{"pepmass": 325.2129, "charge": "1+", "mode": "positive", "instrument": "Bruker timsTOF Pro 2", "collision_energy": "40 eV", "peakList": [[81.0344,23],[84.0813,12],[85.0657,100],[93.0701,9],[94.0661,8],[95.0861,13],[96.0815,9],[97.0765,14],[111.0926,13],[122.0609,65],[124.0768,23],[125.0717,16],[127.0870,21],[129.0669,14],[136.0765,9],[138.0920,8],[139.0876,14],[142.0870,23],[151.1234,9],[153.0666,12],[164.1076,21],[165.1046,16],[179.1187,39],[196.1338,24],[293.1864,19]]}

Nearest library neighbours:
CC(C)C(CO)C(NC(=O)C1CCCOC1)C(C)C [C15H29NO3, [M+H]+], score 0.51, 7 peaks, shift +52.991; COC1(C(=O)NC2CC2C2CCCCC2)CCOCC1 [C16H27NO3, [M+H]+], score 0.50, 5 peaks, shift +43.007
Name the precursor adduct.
[M+H]+
Neutral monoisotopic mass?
324.2049
Formula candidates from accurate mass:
C17H28N2O4 (+2.2 ppm), C10H25FN8O3 (+7.0 ppm), C17H29ClN4 (-7.6 ppm), C12H26F2N6O2 (-9.0 ppm); 22 CHNOPSFCl formulas within 10 ppm
Molecular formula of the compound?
C17H28N2O4
Sum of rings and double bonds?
5
Canonical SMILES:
COC(C(=O)N1CCN(C(=O)C(OC)C2CC2)C(C)C1)C1CC1
